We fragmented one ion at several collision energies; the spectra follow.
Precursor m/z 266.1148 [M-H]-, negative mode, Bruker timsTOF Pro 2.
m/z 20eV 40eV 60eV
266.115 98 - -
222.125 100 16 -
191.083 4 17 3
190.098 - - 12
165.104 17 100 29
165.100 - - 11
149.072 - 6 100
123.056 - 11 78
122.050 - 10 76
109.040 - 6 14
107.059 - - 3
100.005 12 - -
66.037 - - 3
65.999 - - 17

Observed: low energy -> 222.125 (C11H16N3O2-) base peak; high energy -> 149.072 (C8H9N2O-) base peak.
Identify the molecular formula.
C12H17N3O4
SMILES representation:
N(CC(=O)O)C(=O)c1c(C)nc(C(C)(C)C)[nH]c1=O
Common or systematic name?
2-[(2-tert-butyl-4-methyl-6-oxo-1,6-dihydropyrimidin-5-yl)formamido]acetic acid
